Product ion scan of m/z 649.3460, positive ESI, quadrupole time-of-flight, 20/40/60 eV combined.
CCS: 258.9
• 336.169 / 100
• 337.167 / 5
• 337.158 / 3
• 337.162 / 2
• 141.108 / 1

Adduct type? [2M+Na]+
Proposed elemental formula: C18H23N3O2
What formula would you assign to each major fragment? 336.169 C18H23N3NaO2+
